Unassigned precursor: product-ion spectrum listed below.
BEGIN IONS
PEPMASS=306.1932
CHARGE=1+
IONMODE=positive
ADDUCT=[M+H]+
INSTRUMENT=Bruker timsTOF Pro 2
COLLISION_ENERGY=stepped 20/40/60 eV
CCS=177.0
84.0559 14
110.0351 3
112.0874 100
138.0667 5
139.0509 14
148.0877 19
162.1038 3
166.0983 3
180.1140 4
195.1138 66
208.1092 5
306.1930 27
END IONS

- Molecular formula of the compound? C15H23N5O2
- Structural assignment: CCc1cc(NC(=O)CCCc2nc(C(C)(C)C)no2)[nH]n1
